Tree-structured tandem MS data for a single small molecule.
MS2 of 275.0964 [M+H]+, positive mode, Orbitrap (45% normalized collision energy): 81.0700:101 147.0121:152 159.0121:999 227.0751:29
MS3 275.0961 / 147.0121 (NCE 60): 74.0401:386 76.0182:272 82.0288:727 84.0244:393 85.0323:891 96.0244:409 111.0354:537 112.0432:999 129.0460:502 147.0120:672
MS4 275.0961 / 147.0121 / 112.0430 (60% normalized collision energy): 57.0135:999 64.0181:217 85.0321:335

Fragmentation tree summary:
C12H17ClFN2O2+, minus C7H12O2 gives C5H5ClFN2+, minus Cl gives C5H5FN2+
- Deduce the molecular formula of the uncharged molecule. C12H16ClFN2O2
- Identify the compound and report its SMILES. OC1(CCNc2c(F)cncc2Cl)CCOCC1
